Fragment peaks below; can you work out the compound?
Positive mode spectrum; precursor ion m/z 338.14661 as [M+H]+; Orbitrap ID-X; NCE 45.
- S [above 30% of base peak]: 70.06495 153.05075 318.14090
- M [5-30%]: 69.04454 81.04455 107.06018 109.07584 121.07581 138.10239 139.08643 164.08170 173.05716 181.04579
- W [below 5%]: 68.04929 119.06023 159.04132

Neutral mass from [M+H]+: 338.14661 - 1.0073 = 337.1393 Da.
Searched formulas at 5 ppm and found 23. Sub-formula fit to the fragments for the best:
C11H20FN5O6 -1.3 ppm, 85%
C15H15N9O -1.8 ppm, 86%
C17H18F3N3O -2.6 ppm, 100%
Discriminating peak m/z 318.14090: C17H18F3N3O explains as C17H18F2N3O+; C15H15N9O has no candidate.
We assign C17H18F3N3O, which fits the MS/MS peaks best (-2.6 ppm; RDBE = 9).
Proposed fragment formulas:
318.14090 C17H18F2N3O+, loss of hydrogen fluoride (FH)
173.05716 C9H8F3+, loss of C8H11N3O
153.05075 C9H7F2+, loss of C8H12FN3O
121.07581 C7H9N2+, loss of C10H10F3NO
109.07584 C6H9N2+, loss of C11H10F3NO
107.06018 C6H7N2+, loss of C11H12F3NO
81.04455 C4H5N2+, loss of C13H14F3NO
70.06495 C4H8N+, loss of C13H11F3N2O
69.04454 C3H5N2+, loss of C14H14F3NO
Result: 1-{3-[(1H-imidazol-1-yl)methyl]azetidin-1-yl}-3-[4-(trifluoromethyl)phenyl]propan-1-one | C17H18F3N3O | O=C(CCc1ccc(C(F)(F)F)cc1)N1CC(Cn2ccnc2)C1
